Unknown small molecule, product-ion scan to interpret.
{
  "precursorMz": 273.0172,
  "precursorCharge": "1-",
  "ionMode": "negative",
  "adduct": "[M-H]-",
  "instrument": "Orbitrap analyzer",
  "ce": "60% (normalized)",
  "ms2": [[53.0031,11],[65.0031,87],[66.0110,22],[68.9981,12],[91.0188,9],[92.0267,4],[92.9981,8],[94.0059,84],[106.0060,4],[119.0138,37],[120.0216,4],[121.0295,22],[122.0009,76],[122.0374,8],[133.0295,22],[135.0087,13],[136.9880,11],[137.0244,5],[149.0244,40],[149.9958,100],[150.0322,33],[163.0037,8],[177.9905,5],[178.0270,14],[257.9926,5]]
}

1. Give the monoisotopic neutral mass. 274.0244
2. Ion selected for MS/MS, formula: C11H10ClO6-
3. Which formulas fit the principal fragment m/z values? 149.9958 C7H2O4-; 149.0244 C8H5O3-; 122.0009 C6H2O3-; 119.0138 C7H3O2-; 65.0031 C4HO-
4. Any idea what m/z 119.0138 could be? C7H3O2-
5. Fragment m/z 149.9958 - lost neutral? C4H8ClO2
6. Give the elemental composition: C11H11ClO6
7. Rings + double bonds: 6
8. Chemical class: Benzenoids > Benzene and substituted derivatives > Benzoic acids and derivatives
9. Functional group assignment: lactone, phenol, alcohol, methoxy, benzene ring, aryl chloride
10. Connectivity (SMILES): c12c(Cl)c(O)c(OC)c(O)c1C(=O)OC(C)C2O
